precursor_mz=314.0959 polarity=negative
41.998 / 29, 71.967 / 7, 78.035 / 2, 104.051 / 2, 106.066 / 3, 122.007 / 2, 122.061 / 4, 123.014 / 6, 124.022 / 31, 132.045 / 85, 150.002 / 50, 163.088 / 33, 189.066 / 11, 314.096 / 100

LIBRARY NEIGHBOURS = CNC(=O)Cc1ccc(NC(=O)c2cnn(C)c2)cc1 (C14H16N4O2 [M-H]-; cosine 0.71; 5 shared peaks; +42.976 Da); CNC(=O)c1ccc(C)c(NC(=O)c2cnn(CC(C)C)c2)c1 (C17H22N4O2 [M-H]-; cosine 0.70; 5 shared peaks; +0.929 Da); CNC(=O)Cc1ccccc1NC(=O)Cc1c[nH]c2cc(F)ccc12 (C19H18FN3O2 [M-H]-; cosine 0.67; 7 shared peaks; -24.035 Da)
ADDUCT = [M-H]-
FORMULA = C16H17N3O2S
DIAGNOSTIC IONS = 41.998 = cyanate
SMILES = CNC(=O)Cc1ccc(NC(=O)c2cccnc2SC)cc1
INSTRUMENT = Orbitrap ID-X, MSn scans merged into one pseudo-MS2
COLLISION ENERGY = merged NCE 20/30/40/60
